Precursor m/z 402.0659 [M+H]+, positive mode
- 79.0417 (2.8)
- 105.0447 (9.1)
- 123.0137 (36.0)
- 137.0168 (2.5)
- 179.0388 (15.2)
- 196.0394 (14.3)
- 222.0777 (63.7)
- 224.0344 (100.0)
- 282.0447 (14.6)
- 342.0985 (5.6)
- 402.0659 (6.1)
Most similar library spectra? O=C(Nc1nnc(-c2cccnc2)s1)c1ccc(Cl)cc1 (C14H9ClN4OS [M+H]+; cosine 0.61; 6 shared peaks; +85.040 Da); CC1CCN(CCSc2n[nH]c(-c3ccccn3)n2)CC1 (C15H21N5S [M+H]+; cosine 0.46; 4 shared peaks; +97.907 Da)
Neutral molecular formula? C20H11N5O3S
Fragment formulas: 342.0985 C19H12N5O2+, 224.0344 C13H6NO3+, 196.0394 C12H6NO2+, 179.0388 C7H7N4S+, 105.0447 C6H5N2+
Molecular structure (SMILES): N=C1C(=Cc2coc3ccccc3c2=O)C(=O)N=C2SC(c3ccncc3)=NN12
MS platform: Orbitrap ID-X
CE: 45% (normalized)
